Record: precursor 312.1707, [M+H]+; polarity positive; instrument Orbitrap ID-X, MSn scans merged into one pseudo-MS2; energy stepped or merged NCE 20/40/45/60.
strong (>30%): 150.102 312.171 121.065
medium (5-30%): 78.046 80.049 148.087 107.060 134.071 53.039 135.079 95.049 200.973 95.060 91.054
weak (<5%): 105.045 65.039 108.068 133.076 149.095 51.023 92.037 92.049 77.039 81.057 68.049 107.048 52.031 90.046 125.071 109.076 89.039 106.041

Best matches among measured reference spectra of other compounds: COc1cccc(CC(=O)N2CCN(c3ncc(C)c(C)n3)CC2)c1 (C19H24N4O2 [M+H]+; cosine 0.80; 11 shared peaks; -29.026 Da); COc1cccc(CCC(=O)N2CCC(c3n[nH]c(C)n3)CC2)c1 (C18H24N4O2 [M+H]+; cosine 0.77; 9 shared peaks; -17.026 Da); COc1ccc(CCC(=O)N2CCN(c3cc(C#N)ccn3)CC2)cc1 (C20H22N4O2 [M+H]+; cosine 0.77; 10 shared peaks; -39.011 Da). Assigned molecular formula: C18H21N3O2. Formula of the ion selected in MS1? C18H22N3O2+. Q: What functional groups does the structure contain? amide; methoxy; benzene ring; pyridine. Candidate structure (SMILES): COc1ccc(CCC(=O)N2CCNc3ncc(C)cc32)cc1. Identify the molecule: 3-(4-methoxyphenyl)-1-{7-methyl-1H,2H,3H,4H-pyrido[2,3-b]pyrazin-1-yl}propan-1-one.
